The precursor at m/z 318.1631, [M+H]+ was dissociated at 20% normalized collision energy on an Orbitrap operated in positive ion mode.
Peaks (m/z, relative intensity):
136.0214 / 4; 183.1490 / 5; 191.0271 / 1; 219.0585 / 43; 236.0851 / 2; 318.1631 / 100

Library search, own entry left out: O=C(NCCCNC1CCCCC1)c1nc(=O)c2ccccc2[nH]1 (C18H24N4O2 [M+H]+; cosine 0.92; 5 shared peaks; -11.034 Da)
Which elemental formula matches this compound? C17H23N3OS
Inferred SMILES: O=C(NCCCNC1CCCCC1)c1nc2ccccc2s1
